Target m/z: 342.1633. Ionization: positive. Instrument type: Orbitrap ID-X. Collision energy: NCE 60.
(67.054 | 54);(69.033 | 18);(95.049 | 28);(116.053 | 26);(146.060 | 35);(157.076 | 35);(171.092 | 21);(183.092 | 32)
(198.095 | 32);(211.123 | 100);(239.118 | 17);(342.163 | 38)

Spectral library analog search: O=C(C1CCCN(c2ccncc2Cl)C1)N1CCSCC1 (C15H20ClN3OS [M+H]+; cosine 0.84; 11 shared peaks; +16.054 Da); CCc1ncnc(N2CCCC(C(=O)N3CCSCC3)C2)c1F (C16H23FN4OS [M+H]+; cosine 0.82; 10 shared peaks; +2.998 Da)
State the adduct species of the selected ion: [M+H]+
Give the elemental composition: C19H23N3OS
